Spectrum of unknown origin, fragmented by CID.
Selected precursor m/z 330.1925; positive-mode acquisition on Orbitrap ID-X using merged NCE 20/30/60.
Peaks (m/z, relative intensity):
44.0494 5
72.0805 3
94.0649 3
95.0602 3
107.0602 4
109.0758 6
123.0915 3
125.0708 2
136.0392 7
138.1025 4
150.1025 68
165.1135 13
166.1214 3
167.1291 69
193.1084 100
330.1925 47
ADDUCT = [M+H]+
NEUTRAL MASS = 329.1852
FORMULA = C17H23N5O2
RDBE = 9
GROUPS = urea; benzene ring; pyrimidine
SMILES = O=C(NCc1cc(C)nc(N(C)C)n1)Nc1ccccc1OCC
